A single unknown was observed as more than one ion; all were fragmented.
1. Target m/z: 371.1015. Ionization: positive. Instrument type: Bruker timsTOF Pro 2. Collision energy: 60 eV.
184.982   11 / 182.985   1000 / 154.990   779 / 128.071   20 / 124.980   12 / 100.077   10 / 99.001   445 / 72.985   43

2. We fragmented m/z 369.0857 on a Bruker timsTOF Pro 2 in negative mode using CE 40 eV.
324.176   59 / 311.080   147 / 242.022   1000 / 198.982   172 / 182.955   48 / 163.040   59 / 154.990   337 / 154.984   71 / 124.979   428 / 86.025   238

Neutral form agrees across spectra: 370.0942 from 371.1015 as [M+H]+, 370.0930 from 369.0857 as [M-H]-.
FORMULA: C16H19ClN2O6
FRAGMENTS: from the [M+H]+ precursor, 182.985 C8H4ClO3+, 154.990 C7H4ClO2+, 99.001 C5H4Cl+
SMILES: CN(CC(=O)O)CC1CN(C(=O)c2cc(Cl)c3c(c2)OCO3)CCO1
